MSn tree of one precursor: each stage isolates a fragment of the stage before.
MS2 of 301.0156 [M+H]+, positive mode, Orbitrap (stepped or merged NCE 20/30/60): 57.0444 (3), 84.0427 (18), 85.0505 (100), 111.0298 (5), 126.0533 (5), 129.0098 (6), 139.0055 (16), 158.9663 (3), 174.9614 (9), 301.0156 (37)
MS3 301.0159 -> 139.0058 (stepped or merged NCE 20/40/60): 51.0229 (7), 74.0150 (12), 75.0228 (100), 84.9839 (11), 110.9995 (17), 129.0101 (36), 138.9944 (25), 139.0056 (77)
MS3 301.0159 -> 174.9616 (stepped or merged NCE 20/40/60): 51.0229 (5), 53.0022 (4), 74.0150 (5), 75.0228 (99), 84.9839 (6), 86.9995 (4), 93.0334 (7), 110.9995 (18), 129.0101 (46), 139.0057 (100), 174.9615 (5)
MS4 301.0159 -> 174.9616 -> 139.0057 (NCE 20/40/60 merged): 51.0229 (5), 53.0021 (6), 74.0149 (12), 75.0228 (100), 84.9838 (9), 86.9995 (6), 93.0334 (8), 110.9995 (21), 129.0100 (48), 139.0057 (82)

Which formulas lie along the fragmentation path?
C10H10ClN4O3S+ -(C4H6N4O)-> C6H4ClO2S+
Molecular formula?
C10H9ClN4O3S
Structure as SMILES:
O=C(CS(=O)(=O)c1ccc(Cl)cc1)Nc1ncn[nH]1
